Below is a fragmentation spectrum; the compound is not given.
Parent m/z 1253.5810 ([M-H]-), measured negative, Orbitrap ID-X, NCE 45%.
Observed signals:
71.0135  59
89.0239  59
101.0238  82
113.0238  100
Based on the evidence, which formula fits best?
C58H94O29
Write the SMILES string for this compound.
CC1OC(OC2C(OC(=O)C34CCC(C)(C)CC3C3=CCC5C6(C)CC(O)C(OC7OC(COC8OC(CO)C(O)C(O)C8O)C(O)C(O)C7O)C(CO)(CO)C6CCC5(C)C3(C)CC4O)OCC(O)C2O)C(O)C(O)C1OC1OCC(O)C(O)C1O
Compound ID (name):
Deapi-platycodin D3
